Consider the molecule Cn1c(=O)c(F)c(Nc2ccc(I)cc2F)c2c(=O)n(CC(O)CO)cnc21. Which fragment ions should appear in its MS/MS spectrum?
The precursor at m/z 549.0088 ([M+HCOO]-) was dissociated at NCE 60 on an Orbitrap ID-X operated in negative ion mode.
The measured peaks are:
{126.9047:100% I-;239.0493:5%;340.9579:2%;350.9292:5%;358.9482:2%;365.9527:10%;385.9592:2%;408.9583:18%;428.9646:3%;442.9799:3%}
